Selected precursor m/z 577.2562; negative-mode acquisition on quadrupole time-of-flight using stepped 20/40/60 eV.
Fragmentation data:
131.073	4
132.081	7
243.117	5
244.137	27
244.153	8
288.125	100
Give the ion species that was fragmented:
[2M-H]-
Elemental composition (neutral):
C16H19NO4
Major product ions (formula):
288.125 C16H18NO4-, 132.081 C9H10N-
Functional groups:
carboxylic acid; amide; benzene ring
Enter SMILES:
O=C(Nc1ccc(C2CC2C(=O)O)cc1)C1CCCOC1
